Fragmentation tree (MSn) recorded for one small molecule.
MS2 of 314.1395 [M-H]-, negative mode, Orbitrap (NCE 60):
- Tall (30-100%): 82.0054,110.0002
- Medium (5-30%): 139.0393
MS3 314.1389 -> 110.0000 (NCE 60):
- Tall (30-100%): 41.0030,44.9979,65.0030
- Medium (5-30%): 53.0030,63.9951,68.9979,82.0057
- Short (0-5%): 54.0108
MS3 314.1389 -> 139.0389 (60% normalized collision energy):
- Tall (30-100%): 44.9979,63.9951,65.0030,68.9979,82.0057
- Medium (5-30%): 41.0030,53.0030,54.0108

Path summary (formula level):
C18H20NO4- -(C13H18NO)-> C5H2O3-
formula	C18H21NO4
smiles	O=C(Nc1ccc(CCCC)cc1)c1cc(=O)c(OCC)co1
